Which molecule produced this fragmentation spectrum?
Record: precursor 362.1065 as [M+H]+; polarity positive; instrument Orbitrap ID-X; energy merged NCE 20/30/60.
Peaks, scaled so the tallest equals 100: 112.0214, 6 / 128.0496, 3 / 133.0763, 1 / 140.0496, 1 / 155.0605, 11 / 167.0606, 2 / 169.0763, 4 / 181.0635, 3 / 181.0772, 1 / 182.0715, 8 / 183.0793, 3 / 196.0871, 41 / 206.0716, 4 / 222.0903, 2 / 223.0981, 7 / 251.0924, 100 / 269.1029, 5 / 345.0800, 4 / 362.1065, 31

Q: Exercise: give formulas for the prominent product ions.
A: 345.0800 C19H13N4OS+, 251.0924 C14H11N4O+, 223.0981 C13H11N4+, 206.0716 C13H8N3+, 112.0214 C5H6NS+
Q: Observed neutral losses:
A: H3N (ammonia) to 345.0800
Q: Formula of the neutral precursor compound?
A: C19H15N5OS
Q: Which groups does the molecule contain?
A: lactam; benzene ring; pyridine; thiophene; pyrazole
Q: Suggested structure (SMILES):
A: Cc1nn(-c2ccccc2)c2nc3c(cc12)C(=O)NC(c1cccs1)N3
